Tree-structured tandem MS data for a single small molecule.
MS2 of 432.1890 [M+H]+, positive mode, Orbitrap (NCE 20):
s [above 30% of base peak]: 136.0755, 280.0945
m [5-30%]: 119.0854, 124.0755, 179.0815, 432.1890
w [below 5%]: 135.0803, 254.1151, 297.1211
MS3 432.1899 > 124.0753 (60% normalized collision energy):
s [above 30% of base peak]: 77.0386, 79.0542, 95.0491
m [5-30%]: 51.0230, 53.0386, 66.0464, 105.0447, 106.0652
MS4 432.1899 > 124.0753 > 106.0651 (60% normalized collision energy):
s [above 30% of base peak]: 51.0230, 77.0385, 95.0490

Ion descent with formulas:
C23H25F3N3O2+ -(C16H15F3N2O)-> C7H10NO+ -(H2O)-> C7H8N+
{"formula": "C23H24F3N3O2", "smiles": "Cc1cc(C)c(CNC(=O)c2c(C)cn(Cc3ccc(C(F)(F)F)cc3)c2C)c(=O)[nH]1", "name": "DM-01"}
